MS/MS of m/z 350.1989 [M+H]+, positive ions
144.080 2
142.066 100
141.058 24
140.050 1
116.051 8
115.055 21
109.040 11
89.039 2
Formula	C20H23N5O
Fragments	142.066 C10H8N+; 141.058 C10H7N+; 109.040 C5H5N2O+
Groups	amide, tertiary amine, benzene ring, pyridine, pyrrolidine, pyrazole
Smiles	Cn1cc(C(=O)NCC2CCCN2Cc2ccc3ncccc3c2)cn1
Instrument	Bruker timsTOF Pro 2
Collision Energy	60 eV
